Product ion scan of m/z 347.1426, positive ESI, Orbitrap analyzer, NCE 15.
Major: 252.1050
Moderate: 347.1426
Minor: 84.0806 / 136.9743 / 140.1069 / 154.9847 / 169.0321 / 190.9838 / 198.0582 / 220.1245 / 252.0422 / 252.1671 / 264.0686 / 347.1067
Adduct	[M+H]+
Neutral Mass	346.1351
Formula	C18H22N2O3S
Fragments	252.1050 C13H18NO2S+, 198.0582 C9H12NO2S+
Smiles	Cc1ccc(S(=O)(=O)N2CCCC(Oc3ccncc3)C2)c(C)c1
